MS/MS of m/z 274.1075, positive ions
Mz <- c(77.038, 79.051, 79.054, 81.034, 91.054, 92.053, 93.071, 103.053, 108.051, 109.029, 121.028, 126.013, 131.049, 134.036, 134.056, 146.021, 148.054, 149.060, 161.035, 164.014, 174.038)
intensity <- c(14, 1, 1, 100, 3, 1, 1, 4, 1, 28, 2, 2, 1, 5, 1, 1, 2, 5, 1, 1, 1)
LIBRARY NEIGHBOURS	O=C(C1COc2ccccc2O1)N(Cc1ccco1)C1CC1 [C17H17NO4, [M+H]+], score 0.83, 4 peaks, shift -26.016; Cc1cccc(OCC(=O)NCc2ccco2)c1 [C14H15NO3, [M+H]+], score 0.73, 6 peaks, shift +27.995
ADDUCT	[M+H]+
NEUTRAL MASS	273.1001
CANDIDATE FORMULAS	C15H15NO4 (+0.4 ppm), C10H16ClN5O2 (+3.6 ppm), C13H12FN5O (-8.7 ppm); 25 CHNOPSFCl formulas within 10 ppm
FORMULA	C15H15NO4
DIAGNOSTIC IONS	77.038 = phenyl
GROUPS	amide, benzene ring, furan
NAME	N-[(furan-2-yl)methyl]-3-methyl-2,3-dihydro-1,4-benzodioxine-2-carboxamide
SMILES	CC1Oc2ccccc2OC1C(=O)NCc1ccco1
INSTRUMENT	Bruker timsTOF Pro 2
COLLISION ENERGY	60 eV
CCS	158.8
